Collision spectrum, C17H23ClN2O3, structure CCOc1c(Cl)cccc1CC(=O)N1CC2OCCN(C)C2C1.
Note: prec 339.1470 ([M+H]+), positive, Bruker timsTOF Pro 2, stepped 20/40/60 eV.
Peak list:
m/z	I	Annotation
68.050	9	C4H6N+
70.066	3	C4H8N+
76.077	2	C3H10NO+
77.040	14	C6H5+
86.061	8	C4H8NO+
99.092	4	C5H11N2+
100.076	3	C5H10NO+
105.070	2	C8H9+
112.076	2	C6H10NO+
113.015	12	C6H6Cl+
114.092	5	C6H12NO+
125.016	7	C7H6Cl+
126.092	2	C7H12NO+
141.011	55	C7H6ClO+
143.118	78	C7H15N2O+
169.006	31	C8H6ClO2+
169.042	9	C9H10ClO+
293.106	8	C15H18ClN2O2+
339.148	100	C17H24ClN2O3+
